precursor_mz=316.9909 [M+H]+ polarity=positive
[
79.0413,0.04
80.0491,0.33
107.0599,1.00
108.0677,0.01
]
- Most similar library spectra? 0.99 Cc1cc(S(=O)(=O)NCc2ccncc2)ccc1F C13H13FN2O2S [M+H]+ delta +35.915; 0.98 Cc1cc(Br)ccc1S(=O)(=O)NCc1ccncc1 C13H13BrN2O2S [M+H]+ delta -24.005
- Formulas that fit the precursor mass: C12H10Cl2N2O2S (-1.2 ppm), C16H6F2OS2 (+2.6 ppm), C7H7ClF2N4O4S (-2.6 ppm), C10H8N2O6S2 (+3.9 ppm); 43 CHNOPSFCl formulas within 5 ppm
- Formula: C12H10Cl2N2O2S
- Assign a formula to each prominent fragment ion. 107.0599 C6H7N2+; 80.0491 C5H6N+; 79.0413 C5H5N+
- Which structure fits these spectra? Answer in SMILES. O=S(=O)(NCc1ccncc1)c1cc(Cl)ccc1Cl
- Instrument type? Orbitrap ID-X
- Collision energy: NCE 60%
